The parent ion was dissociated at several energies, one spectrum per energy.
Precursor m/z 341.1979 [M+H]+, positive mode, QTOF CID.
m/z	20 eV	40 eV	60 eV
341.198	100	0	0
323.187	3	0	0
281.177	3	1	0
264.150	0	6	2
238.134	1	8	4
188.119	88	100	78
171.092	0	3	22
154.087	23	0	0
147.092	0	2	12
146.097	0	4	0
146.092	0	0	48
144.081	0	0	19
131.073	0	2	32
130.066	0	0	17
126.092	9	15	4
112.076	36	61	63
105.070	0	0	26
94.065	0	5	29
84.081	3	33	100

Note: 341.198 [C19H25N4O2+] is the top peak at low CE, replaced by 84.081 [C5H10N+] once the energy is high.
1. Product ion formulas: 188.119 C11H14N3+, 171.092 C11H11N2+, 154.087 C8H12NO2+, 126.092 C7H12NO+, 112.076 C6H10NO+, 105.070 C8H9+, 94.065 C6H8N+, 84.081 C5H10N+
2. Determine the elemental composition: C19H24N4O2
3. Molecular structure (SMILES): CC(=O)N1CCC(C(=O)Nc2cc(-c3cc(C)cc(C)c3)n[nH]2)CC1
4. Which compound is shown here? 1-acetyl-N-[3-(3,5-dimethylphenyl)-1H-pyrazol-5-yl]piperidine-4-carboxamide
